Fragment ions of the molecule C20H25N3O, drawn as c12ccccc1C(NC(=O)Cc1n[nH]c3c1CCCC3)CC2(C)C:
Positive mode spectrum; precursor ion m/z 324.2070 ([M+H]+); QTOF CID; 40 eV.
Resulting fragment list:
91.0552 | 0.08
105.0706 | 0.06
115.0551 | 0.03
117.0708 | 0.22
130.0787 | 0.07
135.0923 | 0.43
143.0866 | 0.04
145.1023 | 1.00
163.0877 | 0.16
180.1139 | 0.05
Collision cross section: 191.2
